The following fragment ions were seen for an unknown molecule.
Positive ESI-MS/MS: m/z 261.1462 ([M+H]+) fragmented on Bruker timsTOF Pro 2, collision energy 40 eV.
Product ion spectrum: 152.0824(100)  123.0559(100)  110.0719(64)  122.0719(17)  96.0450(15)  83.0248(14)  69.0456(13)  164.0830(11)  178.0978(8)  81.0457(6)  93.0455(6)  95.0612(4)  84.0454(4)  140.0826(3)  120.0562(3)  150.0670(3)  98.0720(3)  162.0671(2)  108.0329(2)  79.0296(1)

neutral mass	260.1386
precursor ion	C12H17N6O+
fragments	164.0830 C8H10N3O+; 152.0824 C7H10N3O+; 123.0559 C6H7N2O+; 122.0719 C6H8N3+; 110.0719 C5H8N3+
formula	C12H16N6O
rdbe	8
groups	methoxy, aniline nitrogen, pyrimidine
smiles	COc1cc(C)nc(N2CC(c3n[nH]c(C)n3)C2)n1
name	4-methoxy-6-methyl-2-[3-(5-methyl-1H-1,2,4-triazol-3-yl)azetidin-1-yl]pyrimidine
